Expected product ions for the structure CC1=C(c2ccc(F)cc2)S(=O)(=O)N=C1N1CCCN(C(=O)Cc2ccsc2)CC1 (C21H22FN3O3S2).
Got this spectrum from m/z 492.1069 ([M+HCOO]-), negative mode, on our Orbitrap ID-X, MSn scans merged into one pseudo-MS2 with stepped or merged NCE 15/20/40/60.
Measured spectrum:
446.101 -- 79
384.154 -- 6
382.139 -- 75
355.129 -- 12
322.103 -- 59
282.039 -- 11
265.045 -- 12
258.141 -- 77
256.060 -- 16
238.034 -- 6
229.114 -- 6
187.067 -- 12
184.056 -- 9
160.057 -- 9
146.041 -- 30
140.018 -- 5
98.072 -- 18
63.962 -- 5
44.998 -- 100
41.998 -- 8
